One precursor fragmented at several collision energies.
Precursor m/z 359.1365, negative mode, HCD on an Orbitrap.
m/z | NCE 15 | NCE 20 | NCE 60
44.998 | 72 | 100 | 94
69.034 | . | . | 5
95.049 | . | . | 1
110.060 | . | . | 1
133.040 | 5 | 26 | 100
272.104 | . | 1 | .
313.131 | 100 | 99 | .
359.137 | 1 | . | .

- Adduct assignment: [M+HCOO]-
- What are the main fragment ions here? 313.131 C16H17N4O3-
- Which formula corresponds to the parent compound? C16H18N4O3
- Propose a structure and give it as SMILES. Cc1noc(C)c1CC(=O)NCCn1cc(-c2ccoc2)cn1
